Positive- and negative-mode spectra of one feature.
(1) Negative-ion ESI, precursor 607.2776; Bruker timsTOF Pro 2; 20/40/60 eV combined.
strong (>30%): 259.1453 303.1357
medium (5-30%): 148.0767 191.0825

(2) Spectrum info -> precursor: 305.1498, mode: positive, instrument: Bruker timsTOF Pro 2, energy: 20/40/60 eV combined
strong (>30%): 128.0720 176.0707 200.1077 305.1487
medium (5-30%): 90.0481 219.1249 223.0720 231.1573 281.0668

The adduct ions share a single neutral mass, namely 304.1424 from 607.2776 as [2M-H]-; 304.1425 from 305.1498 as [M+H]+.
- Formula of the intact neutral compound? C16H20N2O4
- Fragment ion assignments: from the [2M-H]- precursor, 303.1357 C16H19N2O4-, 259.1453 C15H19N2O2-, 191.0825 C10H11N2O2-, 148.0767 C9H10NO-
- Structure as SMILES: CC(=O)NCc1ccc(C(=O)N2CCC(C)(C(=O)O)C2)cc1
